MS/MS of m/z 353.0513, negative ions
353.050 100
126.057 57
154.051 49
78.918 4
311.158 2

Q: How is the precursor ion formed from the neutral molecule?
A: [M-H]-
Q: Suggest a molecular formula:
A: C15H19BrN2O3
Q: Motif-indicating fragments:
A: 78.918 = bromide
Q: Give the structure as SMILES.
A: CN(Cc1ccccc1Br)C(=O)CN1CCCC1C(=O)O
Q: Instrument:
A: Bruker timsTOF Pro 2
Q: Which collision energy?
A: 20 eV
Q: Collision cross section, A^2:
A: 175.6
